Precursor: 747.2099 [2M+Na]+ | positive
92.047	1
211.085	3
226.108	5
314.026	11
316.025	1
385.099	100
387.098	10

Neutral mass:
362.1100
MolecularFormula:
C18H19FN2O3S
Major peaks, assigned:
385.099 C18H19FN2NaO3S+; 314.026 C14H10FNNaO3S+; 211.085 C11H12N2NaO+
SMILES:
C1CCN(C(=O)c2c(C)cccc2NS(=O)(=O)c2ccccc2F)C1
Instrument:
Bruker timsTOF Pro 2
Collision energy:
20/40/60 eV combined
Collision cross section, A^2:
259.7
